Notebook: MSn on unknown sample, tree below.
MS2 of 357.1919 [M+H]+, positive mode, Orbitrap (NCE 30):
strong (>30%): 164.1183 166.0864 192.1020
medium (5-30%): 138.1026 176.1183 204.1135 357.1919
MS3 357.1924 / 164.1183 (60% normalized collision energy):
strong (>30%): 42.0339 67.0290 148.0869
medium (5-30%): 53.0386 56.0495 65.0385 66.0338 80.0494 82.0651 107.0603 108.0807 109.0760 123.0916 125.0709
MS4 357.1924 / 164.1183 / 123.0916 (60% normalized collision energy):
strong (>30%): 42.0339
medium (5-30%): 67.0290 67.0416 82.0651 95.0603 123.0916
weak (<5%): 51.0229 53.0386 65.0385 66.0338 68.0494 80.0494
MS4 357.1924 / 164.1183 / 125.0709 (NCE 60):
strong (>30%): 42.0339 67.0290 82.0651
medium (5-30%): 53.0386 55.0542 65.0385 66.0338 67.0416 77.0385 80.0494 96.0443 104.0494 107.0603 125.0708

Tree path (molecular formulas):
C19H25N4O3+, minus C10H11NO3 gives C9H14N3+, minus C2H3N gives C7H11N2+
From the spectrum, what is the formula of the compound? C19H24N4O3. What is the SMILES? COc1cc(OC)cc(N2CCC(N(C)c3nc(C)cc(C)n3)C2=O)c1.
